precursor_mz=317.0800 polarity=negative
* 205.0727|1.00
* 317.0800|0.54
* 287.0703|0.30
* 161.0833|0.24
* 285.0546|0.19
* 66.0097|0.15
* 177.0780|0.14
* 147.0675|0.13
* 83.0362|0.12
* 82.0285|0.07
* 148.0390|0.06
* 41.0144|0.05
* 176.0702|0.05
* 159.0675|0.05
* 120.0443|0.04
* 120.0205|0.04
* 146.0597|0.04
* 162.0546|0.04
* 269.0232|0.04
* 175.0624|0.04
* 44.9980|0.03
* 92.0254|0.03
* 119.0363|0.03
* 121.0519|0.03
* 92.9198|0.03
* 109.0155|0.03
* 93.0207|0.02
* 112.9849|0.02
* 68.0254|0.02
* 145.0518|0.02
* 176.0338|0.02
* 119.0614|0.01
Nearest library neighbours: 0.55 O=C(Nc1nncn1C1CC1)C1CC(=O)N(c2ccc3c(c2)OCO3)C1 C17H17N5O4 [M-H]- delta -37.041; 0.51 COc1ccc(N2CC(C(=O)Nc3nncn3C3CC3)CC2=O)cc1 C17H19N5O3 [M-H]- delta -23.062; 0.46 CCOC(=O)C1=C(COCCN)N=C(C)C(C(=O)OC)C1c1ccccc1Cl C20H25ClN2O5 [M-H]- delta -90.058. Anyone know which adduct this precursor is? [M-H]-. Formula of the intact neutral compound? C15H15ClN4O2. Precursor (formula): C15H14ClN4O2-. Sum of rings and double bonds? 10. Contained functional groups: ester, methoxy, guanidine, benzene ring, aryl chloride. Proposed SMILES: CCC1=C(C(=O)OC)C(c2ccccc2Cl)N2NC=NC2=N1. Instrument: Orbitrap ID-X, MSn scans merged into one pseudo-MS2. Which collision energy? stepped or merged NCE 20/30/40/60.
